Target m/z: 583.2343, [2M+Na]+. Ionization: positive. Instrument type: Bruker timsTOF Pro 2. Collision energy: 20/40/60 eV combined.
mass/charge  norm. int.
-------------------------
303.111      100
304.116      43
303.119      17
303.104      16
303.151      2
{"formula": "C14H17FN2O3"}
